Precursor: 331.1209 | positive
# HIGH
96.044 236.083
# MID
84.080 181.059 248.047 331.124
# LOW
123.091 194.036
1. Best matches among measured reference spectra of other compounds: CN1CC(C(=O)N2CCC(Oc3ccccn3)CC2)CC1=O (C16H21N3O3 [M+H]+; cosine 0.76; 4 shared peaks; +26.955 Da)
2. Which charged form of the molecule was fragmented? [M+H]+
3. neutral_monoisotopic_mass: 330.1135
4. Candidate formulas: C15H22O6S (-0.3 ppm), C18H19ClN2O2 (+0.4 ppm), C13H24F2O3S2 (+0.4 ppm), C13H19ClF4N2O (+4.3 ppm); 29 CHNOPSFCl formulas within 5 ppm
5. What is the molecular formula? C18H19ClN2O2
6. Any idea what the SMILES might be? O=C(Cc1ccc(Cl)cc1)N1CCC(Oc2ccncc2)CC1
7. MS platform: Orbitrap ID-X
8. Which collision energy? NCE 20%
